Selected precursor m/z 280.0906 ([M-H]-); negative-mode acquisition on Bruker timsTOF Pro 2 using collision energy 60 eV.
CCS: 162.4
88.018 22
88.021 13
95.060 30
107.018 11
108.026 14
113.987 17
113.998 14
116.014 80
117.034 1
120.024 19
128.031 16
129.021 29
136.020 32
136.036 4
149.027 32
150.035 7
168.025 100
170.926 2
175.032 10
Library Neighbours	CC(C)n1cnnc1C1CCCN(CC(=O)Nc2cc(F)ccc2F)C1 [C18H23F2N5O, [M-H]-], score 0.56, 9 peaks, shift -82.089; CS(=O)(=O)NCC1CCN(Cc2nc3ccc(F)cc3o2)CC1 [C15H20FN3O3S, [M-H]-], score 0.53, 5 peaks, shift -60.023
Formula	C13H13F2N3O2
Groups	amide; benzene ring; pyrazole; aryl fluoride
Smiles	CCn1cc(OCC(=O)Nc2ccc(F)cc2F)cn1
